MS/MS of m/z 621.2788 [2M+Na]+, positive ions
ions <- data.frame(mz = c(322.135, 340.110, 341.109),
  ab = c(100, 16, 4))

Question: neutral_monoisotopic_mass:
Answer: 299.1445
Question: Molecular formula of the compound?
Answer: C14H19F2N3O2
Question: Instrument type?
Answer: Bruker timsTOF Pro 2
Question: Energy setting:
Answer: 40 eV
Question: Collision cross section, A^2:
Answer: 248.9
